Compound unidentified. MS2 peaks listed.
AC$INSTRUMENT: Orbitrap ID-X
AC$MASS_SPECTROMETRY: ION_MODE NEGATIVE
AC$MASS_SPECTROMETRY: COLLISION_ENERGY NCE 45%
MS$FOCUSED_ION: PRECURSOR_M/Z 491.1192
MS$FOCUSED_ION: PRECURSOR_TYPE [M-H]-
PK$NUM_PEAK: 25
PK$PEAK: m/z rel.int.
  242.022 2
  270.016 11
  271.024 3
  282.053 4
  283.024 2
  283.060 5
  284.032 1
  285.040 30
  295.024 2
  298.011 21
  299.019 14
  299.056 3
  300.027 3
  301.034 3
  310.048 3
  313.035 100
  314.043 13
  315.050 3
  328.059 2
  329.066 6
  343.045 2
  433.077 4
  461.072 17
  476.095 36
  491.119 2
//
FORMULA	C23H24O12
CLASS	Benzenoids / Anthracenes
GROUPS	ketone, phenol, alcohol, methoxy, glycoside, benzene ring
SMILES	COc1c(OC2OC(CO)C(O)C(O)C2O)cc2c(c1O)C(=O)c1c(cc(C)c(O)c1OC)C2=O
NAME	3-(beta-D-Glucopyranosyloxy)-1,7-dihydroxy-2,8-dimethoxy-6-methyl-9,10-anthracenedione
